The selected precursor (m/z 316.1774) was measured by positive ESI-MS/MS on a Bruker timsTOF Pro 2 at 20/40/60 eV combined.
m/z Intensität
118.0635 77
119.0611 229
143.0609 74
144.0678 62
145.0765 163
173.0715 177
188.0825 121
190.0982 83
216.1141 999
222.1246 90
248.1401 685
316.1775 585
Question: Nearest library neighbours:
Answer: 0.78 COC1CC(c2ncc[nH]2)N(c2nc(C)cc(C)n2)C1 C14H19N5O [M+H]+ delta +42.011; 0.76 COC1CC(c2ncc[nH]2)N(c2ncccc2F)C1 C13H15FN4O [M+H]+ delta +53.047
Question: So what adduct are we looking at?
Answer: [M+H]+
Question: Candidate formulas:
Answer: C16H21N5O2 (+1.9 ppm), C13H25ClF3N3 (+3.8 ppm), C11H22ClN9 (+4.6 ppm), C15H25NO6 (+6.1 ppm), C11H19F2N9 (-9.6 ppm); 24 CHNOPSFCl formulas within 10 ppm
Question: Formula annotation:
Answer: C16H21N5O2
Question: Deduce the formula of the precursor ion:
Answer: C16H22N5O2+
Question: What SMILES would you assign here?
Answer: CCNC(=O)c1ccc(N2CC(OC)CC2c2ncc[nH]2)nc1
